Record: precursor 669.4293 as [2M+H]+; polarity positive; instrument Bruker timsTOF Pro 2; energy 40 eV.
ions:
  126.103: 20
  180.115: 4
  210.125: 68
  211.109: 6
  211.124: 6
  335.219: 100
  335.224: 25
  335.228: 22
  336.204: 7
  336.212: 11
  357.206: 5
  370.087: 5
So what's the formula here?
C16H26N6O2
Parent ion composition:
C32H53N12O4+
Peak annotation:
335.219 C16H27N6O2+, 210.125 C10H16N3O2+, 180.115 C9H14N3O+, 126.103 C6H12N3+
Please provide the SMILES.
CCCn1c(C)nnc1CN1CCCC(O)(Cc2nc(C)no2)C1
